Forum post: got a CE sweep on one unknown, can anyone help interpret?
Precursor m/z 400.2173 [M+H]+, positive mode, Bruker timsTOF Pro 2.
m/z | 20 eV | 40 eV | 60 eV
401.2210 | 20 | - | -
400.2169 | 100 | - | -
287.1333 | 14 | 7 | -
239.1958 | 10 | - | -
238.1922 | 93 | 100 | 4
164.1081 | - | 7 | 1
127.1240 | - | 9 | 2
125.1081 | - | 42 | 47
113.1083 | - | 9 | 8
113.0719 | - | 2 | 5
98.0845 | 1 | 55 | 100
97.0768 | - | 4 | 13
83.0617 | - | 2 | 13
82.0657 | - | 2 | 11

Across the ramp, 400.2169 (C21H30N5OS+) is the base peak at the low end and 98.0845 (C5H10N2+) at the high end.
1. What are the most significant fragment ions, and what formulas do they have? 287.1333 C15H19N4S+; 238.1922 C13H24N3O+; 125.1081 C7H13N2+; 98.0845 C5H10N2+; 97.0768 C5H9N2+; 83.0617 C4H7N2+; 82.0657 C5H8N+
2. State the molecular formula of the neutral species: C21H29N5OS
3. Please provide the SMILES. CC(C(=O)NC1CCCC1)N1CCN(Cc2nnc(-c3ccccc3)s2)CC1
